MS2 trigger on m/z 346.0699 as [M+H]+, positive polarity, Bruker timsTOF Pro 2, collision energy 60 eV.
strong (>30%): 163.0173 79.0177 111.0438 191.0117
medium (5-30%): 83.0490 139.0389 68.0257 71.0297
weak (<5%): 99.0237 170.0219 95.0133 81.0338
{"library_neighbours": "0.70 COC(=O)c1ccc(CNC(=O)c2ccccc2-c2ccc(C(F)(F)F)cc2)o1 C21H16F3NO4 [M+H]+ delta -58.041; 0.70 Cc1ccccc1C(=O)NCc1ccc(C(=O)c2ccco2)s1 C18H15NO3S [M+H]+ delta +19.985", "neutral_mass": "345.0624", "formula": "C15H11F4NO4", "fragments": "191.0117 C8H3F4O+; 139.0389 C7H7O3+; 111.0438 C6H7O2+; 95.0133 C5H3O2+; 83.0490 C5H7O+; 81.0338 C5H5O+; 79.0177 C5H3O+; 68.0257 C4H4O+", "smiles": "COC(=O)c1ccc(CNC(=O)c2ccc(F)cc2C(F)(F)F)o1"}
